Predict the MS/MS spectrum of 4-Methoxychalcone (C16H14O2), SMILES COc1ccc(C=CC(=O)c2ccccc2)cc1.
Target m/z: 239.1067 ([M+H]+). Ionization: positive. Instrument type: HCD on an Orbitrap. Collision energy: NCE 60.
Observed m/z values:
79.054 22
95.049 79
103.054 33
105.033 79
118.041 35
133.064 100
161.059 26
